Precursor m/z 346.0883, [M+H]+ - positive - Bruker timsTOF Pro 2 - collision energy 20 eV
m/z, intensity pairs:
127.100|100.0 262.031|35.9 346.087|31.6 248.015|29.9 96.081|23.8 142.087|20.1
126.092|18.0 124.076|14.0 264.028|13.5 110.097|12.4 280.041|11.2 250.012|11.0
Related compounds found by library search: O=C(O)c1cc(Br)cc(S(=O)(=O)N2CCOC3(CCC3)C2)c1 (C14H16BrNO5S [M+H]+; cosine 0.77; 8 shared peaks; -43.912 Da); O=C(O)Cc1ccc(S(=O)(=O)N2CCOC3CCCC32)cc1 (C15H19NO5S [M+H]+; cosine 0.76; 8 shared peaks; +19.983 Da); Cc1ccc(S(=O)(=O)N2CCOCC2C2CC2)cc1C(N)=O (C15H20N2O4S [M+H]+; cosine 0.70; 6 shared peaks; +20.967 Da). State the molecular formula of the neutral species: C15H20ClNO4S. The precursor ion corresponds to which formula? C15H21ClNO4S+. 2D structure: O(C)Cc1cc(Cl)cc(S(=O)(=O)N2CCOC3(CCC3)C2)c1. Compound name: 8-[3-chloro-5-(methoxymethyl)benzenesulfonyl]-5-oxa-8-azaspiro[3.5]nonane.
